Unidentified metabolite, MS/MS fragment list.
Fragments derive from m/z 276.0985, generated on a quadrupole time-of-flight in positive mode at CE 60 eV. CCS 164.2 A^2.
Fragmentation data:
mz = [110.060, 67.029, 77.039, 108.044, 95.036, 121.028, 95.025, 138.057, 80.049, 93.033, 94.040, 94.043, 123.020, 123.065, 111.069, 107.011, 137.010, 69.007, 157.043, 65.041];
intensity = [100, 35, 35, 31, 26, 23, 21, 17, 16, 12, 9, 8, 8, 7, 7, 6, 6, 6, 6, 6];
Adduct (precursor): [M+H]+
Write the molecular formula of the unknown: C13H13N3O4
What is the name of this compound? N-(3,4-dimethoxyphenyl)-6-oxo-1,6-dihydropyridazine-3-carboxamide
Structure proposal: COc1ccc(NC(=O)c2ccc(=O)[nH]n2)cc1OC
